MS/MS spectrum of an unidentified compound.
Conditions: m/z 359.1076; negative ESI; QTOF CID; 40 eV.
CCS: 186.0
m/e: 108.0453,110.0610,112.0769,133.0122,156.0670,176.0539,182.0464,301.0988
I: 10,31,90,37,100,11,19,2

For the [M-H]- case the neutral comes to 359.1076 + 1.0073 = 360.1149 Da.
Elemental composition C18H20N2O4S (+1.4 ppm, RDBE 10), picked from 108 formulas within 10 ppm.
Top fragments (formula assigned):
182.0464 C8H8NO4-, loss of C10H11NS
176.0539 C10H10NS-, loss of C8H9NO4
156.0670 C7H10NO3-, loss of C11H9NOS
133.0122 C8H5S-, loss of C10H14N2O4
112.0769 C6H10NO-, loss of C12H9NO3S
110.0610 C6H8NO-, loss of C12H11NO3S
108.0453 C6H6NO-, loss of C12H13NO3S
Proposed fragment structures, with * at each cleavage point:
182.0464 *C(=O)C1CCCN(CC(=O)O)C1=O
176.0539 *NC(C)c1cc2ccccc2s1
156.0670 *C1CCCN(CC(=O)O)C1=O
133.0122 *c1cc2ccccc2s1
Candidate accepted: CC(NC(=O)C1CCCN(CC(=O)O)C1=O)c1cc2ccccc2s1, C18H20N2O4S.
